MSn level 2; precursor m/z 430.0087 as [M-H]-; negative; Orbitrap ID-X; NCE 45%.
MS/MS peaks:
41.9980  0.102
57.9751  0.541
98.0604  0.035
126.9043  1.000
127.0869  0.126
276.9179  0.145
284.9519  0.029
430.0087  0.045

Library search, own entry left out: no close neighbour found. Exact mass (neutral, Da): 431.0164. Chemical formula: C15H18IN3O2S. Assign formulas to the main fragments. 127.0869 C6H11N2O-, 126.9043 I-, 98.0604 C5H8NO-, 57.9751 CNS-, 41.9980 CNO-. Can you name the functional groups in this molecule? amide, lactam, benzene ring, piperazine. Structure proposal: CCC1C(=O)NCCN1C(=S)NC(=O)c1ccc(C)c(I)c1.
